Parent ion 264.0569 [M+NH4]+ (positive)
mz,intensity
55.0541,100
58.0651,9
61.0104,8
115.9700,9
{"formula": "C6H14O6S2", "class": "Organic acids and derivatives > Organic sulfonic acids and derivatives > Organosulfonic acids and derivatives", "smiles": "CS(=O)(=O)OCCCCOS(C)(=O)=O", "name": "busulfan", "instrument": "Orbitrap ID-X", "collision_energy": "60% (normalized)"}
